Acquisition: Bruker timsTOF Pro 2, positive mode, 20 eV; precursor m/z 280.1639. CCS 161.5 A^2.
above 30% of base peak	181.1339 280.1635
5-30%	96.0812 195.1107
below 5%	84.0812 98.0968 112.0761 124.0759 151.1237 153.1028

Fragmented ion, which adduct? [M+H]+
Identify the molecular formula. C12H20F3N3O
Product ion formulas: 195.1107 C8H14F3N2+; 181.1339 C10H17N2O+; 96.0812 C6H10N+
Ring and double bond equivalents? 3
SMILES: O=C(CN1CCCC(NCC(F)(F)F)C1)NC1CC1
